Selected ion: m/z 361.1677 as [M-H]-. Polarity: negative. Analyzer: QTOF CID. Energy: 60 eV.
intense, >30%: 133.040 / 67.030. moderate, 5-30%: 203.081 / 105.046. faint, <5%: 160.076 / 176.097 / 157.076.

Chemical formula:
C21H22N4O2
Can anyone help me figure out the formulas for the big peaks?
203.081 C11H11N2O2-; 160.076 C10H10NO-; 133.040 C7H5N2O-; 105.046 C6H5N2-; 67.030 C3H3N2-
Structure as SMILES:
CC(C)C(=O)Nc1ccc(NC(=O)c2ccc(Cn3cccn3)cc2)cc1
Proposed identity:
N-[4-(2-methylpropanamido)phenyl]-4-[(1H-pyrazol-1-yl)methyl]benzamide
